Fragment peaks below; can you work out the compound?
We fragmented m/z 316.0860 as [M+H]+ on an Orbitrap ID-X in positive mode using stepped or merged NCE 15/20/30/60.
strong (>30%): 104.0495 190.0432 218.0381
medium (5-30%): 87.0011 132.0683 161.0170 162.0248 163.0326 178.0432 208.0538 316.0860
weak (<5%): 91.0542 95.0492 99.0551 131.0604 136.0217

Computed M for [M+H]+: 316.0860 - 1.0073 = 315.0787
Even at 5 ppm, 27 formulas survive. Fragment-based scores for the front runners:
C13H15ClFN3O3 +0.4 ppm, 85%
C14H13N5O2S -0.9 ppm, 100%
C12H15FN3O4P +1.0 ppm, 85%
C11H14FN5O3S -4.5 ppm, 100%
Result: C14H13N5O2S (-0.9 ppm, RDBE 11). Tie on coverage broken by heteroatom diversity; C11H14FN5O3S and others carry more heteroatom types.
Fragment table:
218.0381 C10H8N3OS+, loss of C4H6N2O
190.0432 C9H8N3S+, loss of C5H6N2O2
178.0432 C8H8N3S+, loss of C6H6N2O2
161.0170 C8H5N2S+, loss of C6H9N3O2
99.0551 C4H7N2O+, loss of C10H7N3OS
Substructure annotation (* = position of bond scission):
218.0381 *C(=O)CSc1ncnn1-c1ccccc1
190.0432 *CSc1ncnn1-c1ccccc1
178.0432 *Sc1ncnn1-c1ccccc1
99.0551 *Nc1cc(C)on1
These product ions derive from Cc1cc(NC(=O)CSc2ncnn2-c2ccccc2)no1, molecular formula C14H13N5O2S.
